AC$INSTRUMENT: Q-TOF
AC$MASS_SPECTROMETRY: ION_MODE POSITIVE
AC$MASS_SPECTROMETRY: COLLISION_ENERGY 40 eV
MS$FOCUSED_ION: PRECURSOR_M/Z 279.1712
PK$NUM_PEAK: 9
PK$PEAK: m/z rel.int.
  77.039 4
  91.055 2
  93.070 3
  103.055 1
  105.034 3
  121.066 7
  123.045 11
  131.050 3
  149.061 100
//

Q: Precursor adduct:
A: [M+H]+
Q: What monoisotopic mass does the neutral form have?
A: 278.1630
Q: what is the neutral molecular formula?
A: C15H22N2O3
Q: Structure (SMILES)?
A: CN1CCOC(CNCc2ccc3c(c2)OCCO3)C1
